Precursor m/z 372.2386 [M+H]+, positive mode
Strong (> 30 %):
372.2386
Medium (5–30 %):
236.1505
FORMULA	C20H29N5O2
FRAGMENTS	236.1505 C11H18N5O+
GROUPS	amide; primary amine; pyrrolidine; pyrimidine
SMILES	Cc1nc(C(=O)N2CC=CCC23CCOCC3)nc(N2CCC(N)C2)c1C
INSTRUMENT	Orbitrap ID-X
COLLISION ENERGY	NCE 20%
